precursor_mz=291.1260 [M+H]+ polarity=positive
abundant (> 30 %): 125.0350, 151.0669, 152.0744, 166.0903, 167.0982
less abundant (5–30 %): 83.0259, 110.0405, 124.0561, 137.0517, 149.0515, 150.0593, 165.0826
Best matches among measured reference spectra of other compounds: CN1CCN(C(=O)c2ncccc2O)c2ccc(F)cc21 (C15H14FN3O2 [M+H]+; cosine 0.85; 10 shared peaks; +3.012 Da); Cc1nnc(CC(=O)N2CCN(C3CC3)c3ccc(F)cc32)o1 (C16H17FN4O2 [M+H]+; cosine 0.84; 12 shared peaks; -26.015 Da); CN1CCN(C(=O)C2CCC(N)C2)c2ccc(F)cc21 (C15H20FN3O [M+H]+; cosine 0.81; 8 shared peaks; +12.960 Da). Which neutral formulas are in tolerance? C8H21Cl2FN6 (-0.5 ppm), C14H15FN4O2 (+2.8 ppm), C14H23FOS2 (+4.4 ppm), C9H13F3N8 (-9.7 ppm); 30 CHNOPSFCl formulas within 10 ppm. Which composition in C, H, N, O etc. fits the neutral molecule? C14H15FN4O2. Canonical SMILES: Cc1nnc(CC(=O)N2CCN(C)c3cc(F)ccc32)o1. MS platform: Bruker timsTOF Pro 2. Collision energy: stepped 20/40/60 eV. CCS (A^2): 160.7.
